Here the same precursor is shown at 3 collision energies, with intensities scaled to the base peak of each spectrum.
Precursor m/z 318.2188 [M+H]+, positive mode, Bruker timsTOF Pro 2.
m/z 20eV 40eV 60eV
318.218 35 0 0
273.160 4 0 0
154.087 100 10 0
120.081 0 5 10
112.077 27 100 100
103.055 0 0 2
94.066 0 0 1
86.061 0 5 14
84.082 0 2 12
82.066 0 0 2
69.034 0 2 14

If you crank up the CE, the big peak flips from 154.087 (C8H12NO2+) to 112.077 (C6H10NO+).
- State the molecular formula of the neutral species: C18H27N3O2
- Structural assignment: CC(CC(=O)Nc1ccc(CCN(C)C)cc1)N1CCCC1=O
